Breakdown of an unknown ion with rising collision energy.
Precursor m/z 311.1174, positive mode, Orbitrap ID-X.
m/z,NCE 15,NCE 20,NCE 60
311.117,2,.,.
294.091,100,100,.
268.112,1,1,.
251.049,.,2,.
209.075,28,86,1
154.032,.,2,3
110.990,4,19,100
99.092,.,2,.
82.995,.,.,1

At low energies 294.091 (C13H16N3O3S+) dominates the spectrum; 110.990 (C5H3OS+) does so at high energies.
Which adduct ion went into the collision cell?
[M+H]+
Elemental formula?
C13H18N4O3S
Predicted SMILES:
c1sccc1C(=O)N1CCN(CCC(=O)NC(N)=O)CC1
What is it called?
{3-[4-(thiophene-3-carbonyl)piperazin-1-yl]propanoyl}urea
